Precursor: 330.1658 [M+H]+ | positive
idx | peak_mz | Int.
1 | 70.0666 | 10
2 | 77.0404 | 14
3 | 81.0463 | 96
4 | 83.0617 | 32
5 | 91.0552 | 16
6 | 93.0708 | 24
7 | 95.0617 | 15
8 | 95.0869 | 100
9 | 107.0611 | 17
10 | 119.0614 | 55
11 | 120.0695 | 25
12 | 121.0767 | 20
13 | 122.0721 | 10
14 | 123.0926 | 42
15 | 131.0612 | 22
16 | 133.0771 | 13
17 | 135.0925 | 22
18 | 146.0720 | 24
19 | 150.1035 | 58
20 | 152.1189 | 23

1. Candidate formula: C15H24FN3O2S
2. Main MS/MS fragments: 95.0869 C7H11+, 83.0617 C4H7N2+, 70.0666 C4H8N+
3. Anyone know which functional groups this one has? sulfonamide, piperidine, pyrazole
4. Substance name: rac-1-{[(1R,2R)-2-(fluoromethyl)cyclopentyl]methanesulfonyl}-3-(1H-pyrazol-5-yl)piperidine
5. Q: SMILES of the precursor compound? N1(S(=O)(=O)CC2CCCC2CF)CCCC(c2ccn[nH]2)C1
6. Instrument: Bruker timsTOF Pro 2
7. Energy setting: 60 eV
